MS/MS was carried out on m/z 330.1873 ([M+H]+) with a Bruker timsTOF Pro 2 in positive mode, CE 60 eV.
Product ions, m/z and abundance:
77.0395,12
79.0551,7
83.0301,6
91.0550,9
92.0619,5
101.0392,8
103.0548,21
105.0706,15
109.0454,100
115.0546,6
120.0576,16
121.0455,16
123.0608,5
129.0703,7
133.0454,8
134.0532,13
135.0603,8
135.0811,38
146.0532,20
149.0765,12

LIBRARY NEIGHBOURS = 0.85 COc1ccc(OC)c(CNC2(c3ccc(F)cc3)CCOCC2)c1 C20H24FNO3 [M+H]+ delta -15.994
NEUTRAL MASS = 329.1791
FORMULA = C20H24FNO2
FRAGMENTS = 146.0532 C10H7F+; 109.0454 C7H6F+; 103.0548 C8H7+
RDBE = 9
SMILES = COc1cc(CNC2(c3cccc(F)c3)CCOCC2)ccc1C
